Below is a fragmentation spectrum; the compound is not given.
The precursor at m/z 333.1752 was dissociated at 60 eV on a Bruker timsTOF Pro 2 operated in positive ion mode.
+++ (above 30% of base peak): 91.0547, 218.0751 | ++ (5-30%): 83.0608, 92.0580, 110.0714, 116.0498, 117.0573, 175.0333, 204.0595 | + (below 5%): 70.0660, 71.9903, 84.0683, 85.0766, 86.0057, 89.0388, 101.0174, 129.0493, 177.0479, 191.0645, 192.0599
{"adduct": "[M+H]+", "neutral_mass": "332.1671", "precursor_ion": "C17H25N4OS+", "fragments": "218.0751 C11H12N3S+; 204.0595 C10H10N3S+; 91.0547 C7H7+", "diagnostic_ions": "91.0547 = benzyl/tropylium", "formula": "C17H24N4OS", "rdbe": "8", "groups": "alcohol; tertiary amine; aniline nitrogen; benzene ring; piperazine", "smiles": "CCC(CO)N1CCN(c2nnc(Cc3ccccc3)s2)CC1"}
